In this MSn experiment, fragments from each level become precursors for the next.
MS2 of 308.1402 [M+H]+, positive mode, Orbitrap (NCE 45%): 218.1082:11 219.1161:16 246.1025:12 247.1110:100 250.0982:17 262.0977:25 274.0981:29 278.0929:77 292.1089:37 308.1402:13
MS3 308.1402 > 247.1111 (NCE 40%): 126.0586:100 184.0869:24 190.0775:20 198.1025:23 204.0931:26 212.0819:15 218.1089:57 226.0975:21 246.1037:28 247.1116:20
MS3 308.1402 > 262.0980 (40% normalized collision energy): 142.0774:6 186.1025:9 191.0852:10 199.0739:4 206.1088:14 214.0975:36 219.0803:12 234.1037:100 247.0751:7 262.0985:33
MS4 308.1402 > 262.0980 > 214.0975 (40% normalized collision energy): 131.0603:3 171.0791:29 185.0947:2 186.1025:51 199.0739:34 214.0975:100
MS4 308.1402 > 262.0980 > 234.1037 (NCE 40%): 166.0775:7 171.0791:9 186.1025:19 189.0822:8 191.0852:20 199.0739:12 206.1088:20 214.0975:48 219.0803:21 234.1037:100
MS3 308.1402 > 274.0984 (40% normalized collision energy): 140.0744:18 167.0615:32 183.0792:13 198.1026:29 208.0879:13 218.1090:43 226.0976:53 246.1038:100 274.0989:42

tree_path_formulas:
C15H19FN3O3+ -(C2H5O2)-> C13H14FN3O+
C15H19FN3O3+ -(C2H6O)-> C13H13FN3O2+ -(CHFO)-> C12H12N3O+
C15H19FN3O3+ -(C2H6O)-> C13H13FN3O2+ -(CO)-> C12H13FN3O+
C15H19FN3O3+ -(CH6O)-> C14H13FN3O2+
{"formula": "C15H18FN3O3", "smiles": "CCc1ncnc(Nc2cc(OC)c(OC)c(OC)c2)c1F"}
